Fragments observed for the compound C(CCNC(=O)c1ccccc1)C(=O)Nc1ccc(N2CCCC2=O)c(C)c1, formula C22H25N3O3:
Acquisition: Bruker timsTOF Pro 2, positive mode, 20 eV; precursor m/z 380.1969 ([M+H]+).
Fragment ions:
MINOR: 87.0441 | MODERATE: 190.0869 258.1600 259.1512 380.1968 | MAJOR: 105.0343 191.1186
CCS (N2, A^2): 183.8
